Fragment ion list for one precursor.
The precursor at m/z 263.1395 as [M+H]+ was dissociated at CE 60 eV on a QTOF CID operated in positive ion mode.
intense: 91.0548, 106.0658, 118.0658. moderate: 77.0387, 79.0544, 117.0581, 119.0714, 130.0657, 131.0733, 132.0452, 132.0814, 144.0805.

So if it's [M+H]+, the molecule itself is 263.1395 - 1.0073 = 262.1322 Da.
Against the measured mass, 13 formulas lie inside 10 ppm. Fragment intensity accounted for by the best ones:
C7H18N8OS -0.8 ppm, 50%
C14H18N2O3 +1.8 ppm, 96%
C8H19N6O2P +5.8 ppm, 66%
C12H15FN6 -7.6 ppm, 91%
C7H15FN8O2 +7.7 ppm, 96%
Tie-break: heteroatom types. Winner C14H18N2O3 (+1.8 ppm, RDBE 7); runner-up C7H15FN8O2 needs more element kinds.
Observed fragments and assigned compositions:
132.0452 C8H6NO+, loss of C6H13NO2
130.0657 C9H8N+, loss of C5H11NO3
118.0658 C8H8N+, loss of C6H11NO3
106.0658 C7H8N+, loss of C7H11NO3
91.0548 C7H7+, loss of C7H12N2O3; benzyl/tropylium
Putative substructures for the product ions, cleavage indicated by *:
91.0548 *Cc1ccccc1*
Conclusion: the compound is COC(=O)NCC(=O)N1CCCCc2ccccc21, formula C14H18N2O3.
